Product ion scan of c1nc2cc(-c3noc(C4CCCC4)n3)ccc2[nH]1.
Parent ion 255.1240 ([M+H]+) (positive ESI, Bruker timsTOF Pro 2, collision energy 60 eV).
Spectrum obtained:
144.0563:100.0
118.0530:72.1
105.0453:57.0
160.0512:53.7
117.0454:44.5
90.0346:42.6
106.0294:19.8
78.0349:19.4
143.0486:18.0
132.0566:15.8
159.0672:14.1
91.0420:12.6
133.0401:4.9
116.0378:4.2
131.0483:4.0
103.0424:3.9
104.0376:2.6
79.0305:2.4
